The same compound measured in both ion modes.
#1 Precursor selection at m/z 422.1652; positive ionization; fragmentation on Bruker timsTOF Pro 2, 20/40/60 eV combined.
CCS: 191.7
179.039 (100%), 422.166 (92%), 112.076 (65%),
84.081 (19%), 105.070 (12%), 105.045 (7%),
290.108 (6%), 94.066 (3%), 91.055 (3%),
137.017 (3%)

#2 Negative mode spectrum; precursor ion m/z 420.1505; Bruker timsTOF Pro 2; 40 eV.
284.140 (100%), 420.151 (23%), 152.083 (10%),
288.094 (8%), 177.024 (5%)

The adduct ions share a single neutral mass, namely 421.1579 from 422.1652 as [M+H]+; 421.1578 from 420.1505 as [M-H]-.
Question: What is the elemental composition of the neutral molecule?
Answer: C22H23N5O2S
Question: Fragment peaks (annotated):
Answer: from the [M+H]+ precursor, 179.039 C7H7N4S+; 112.076 C6H10NO+; 105.070 C8H9+; 105.045 C6H5N2+; 84.081 C5H10N+
Question: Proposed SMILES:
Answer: O=C(Nc1nnc(-c2ccccn2)s1)C1CCN(C(=O)CCc2ccccc2)CC1
Question: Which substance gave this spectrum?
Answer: 1-(3-phenylpropanoyl)-N-[5-(pyridin-2-yl)-1,3,4-thiadiazol-2-yl]piperidine-4-carboxamide
